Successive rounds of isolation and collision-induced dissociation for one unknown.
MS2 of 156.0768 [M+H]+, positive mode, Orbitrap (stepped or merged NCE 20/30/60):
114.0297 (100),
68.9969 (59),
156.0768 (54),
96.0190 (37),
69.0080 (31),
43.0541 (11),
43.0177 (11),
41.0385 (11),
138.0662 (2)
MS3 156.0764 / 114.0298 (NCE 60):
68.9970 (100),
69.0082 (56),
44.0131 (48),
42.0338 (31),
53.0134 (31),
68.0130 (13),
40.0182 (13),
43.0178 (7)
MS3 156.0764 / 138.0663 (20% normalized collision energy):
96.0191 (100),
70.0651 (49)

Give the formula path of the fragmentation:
C6H10N3O2+, minus C3H6 gives C3H4N3O2+
C6H10N3O2+, minus H2O gives C6H8N3O+
Q: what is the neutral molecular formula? C6H9N3O2. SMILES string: CC(C)n1cc(C(=O)O)nn1.
